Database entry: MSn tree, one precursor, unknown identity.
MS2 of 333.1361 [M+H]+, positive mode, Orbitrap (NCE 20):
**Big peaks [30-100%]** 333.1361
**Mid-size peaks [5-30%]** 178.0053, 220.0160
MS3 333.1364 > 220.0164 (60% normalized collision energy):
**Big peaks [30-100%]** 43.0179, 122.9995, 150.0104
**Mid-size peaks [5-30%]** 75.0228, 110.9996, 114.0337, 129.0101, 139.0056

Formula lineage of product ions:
C18H22ClN2O2+ -(C7H15N)-> C11H7ClNO2+
Give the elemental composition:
C18H21ClN2O2
Propose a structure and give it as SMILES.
C(=O)(c1c(-c2ccccc2Cl)noc1C)N1C(C)CCCC1C
